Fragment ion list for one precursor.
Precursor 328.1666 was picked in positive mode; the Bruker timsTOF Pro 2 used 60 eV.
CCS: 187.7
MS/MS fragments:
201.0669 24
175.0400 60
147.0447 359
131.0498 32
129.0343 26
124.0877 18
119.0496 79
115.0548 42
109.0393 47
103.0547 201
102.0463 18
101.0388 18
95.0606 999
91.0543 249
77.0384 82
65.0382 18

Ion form [M+H]+; neutral M computed as 328.1666 - 1.0073 = 327.1593.
35 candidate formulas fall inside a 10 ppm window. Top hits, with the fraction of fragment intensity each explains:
C11H21N9OS +1.1 ppm, 100%
C18H21N3O3 +3.2 ppm, 100%
C13H22ClN7O +5.8 ppm, 99%
C12H22N7O2P +6.3 ppm, 99%
C11H18FN9O2 +7.9 ppm, 99%
Parsimony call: C18H21N3O3 (+3.2 ppm, RDBE 10) beats C11H21N9OS, which covers the fragments equally but needs more heteroatom kinds.
Going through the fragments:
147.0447 C9H7O2+, loss of C9H15N3O
103.0547 C8H7+, loss of C10H15N3O3
95.0606 C5H7N2+, loss of C13H15NO3
91.0543 C7H7+, loss of C11H15N3O3; benzyl/tropylium
77.0384 C6H5+, loss of C12H17N3O3; phenyl
Interpreted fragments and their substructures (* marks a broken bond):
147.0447 *Oc1cccc2c1OCC(*)=C2
95.0606 *Cc1cnn(C)c1
Conclusion: 8-ethoxy-N-methyl-N-[(1-methyl-1H-pyrazol-4-yl)methyl]-2H-chromene-3-carboxamide, C18H21N3O3, CCOc1cccc2c1OCC(C(=O)N(C)Cc1cnn(C)c1)=C2.
